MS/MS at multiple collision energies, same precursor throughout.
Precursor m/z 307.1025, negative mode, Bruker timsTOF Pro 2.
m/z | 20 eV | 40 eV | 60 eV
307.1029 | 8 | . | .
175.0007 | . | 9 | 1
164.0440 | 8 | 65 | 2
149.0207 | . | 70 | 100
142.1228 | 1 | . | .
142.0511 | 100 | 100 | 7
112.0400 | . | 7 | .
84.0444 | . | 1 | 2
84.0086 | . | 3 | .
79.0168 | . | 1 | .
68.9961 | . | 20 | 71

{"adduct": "[M-H]-", "fragments": "164.0440 C5H5F3N3-, 142.0511 C6H8NO3-, 68.9961 CF3-", "formula": "C11H15F3N4O3", "smiles": "Cn1cc(NC(=O)NC2(CO)CCOC2)c(C(F)(F)F)n1", "name": "1-[3-(hydroxymethyl)oxolan-3-yl]-3-[1-methyl-3-(trifluoromethyl)-1H-pyrazol-4-yl]urea"}
